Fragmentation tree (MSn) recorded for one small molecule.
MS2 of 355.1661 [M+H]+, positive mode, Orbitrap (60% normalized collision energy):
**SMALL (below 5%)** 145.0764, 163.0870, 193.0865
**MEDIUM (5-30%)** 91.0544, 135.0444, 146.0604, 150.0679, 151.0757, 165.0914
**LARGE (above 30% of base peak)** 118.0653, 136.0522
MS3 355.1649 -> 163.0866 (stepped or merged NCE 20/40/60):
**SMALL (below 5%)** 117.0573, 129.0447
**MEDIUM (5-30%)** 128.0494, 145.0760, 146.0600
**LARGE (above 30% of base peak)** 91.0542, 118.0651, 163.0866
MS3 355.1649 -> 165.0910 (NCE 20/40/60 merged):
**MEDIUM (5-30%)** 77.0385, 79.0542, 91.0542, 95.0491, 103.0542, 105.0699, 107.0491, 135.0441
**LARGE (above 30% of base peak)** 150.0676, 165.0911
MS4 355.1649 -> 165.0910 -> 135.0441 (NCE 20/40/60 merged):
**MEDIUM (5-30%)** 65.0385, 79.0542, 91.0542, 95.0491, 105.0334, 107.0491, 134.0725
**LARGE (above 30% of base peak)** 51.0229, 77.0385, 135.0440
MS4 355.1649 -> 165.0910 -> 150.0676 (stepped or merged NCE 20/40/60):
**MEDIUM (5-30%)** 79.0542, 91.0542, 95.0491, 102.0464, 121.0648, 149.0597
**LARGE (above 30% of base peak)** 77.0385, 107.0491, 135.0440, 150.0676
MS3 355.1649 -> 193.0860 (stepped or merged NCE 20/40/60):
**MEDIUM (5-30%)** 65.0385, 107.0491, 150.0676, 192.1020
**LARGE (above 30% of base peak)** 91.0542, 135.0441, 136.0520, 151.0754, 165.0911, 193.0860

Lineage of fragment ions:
C20H23N2O4+ -(C11H12O3)-> C9H11N2O+
C20H23N2O4+ -(C10H10N2O2)-> C10H13O2+ -(C2H6)-> C8H7O2+
C20H23N2O4+ -(C10H10N2O2)-> C10H13O2+ -(CH3)-> C9H10O2+
C20H23N2O4+ -(C9H10N2O)-> C11H13O3+
Formula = C20H22N2O4
Smiles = COc1cccc(CCC(=O)NC2Cc3ccccc3NC2=O)c1OC
